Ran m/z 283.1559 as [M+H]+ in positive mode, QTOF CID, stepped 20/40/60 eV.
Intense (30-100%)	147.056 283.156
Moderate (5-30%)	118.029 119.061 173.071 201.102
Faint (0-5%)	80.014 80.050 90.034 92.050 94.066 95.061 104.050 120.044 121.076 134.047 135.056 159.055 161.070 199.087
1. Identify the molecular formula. C16H18N4O
2. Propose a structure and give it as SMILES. Cc1n[nH]cc1C1CCN(c2nccc3occc23)CC1
